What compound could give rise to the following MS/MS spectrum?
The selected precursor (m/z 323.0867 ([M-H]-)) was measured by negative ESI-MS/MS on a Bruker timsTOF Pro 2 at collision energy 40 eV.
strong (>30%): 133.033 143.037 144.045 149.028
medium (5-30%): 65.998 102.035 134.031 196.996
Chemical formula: C15H17FN2O3S
Putative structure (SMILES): CC1(F)CCCN(S(=O)(=O)c2ccccc2-c2ccno2)C1
